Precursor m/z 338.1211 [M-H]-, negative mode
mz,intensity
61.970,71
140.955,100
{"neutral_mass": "339.1286", "formula": "C12H25N3O4S2", "smiles": "CCC(C)(C)CNC(=O)N1CCS(=O)(=NS(C)(=O)=O)CC1", "instrument": "Orbitrap ID-X", "collision_energy": "45% (normalized)"}
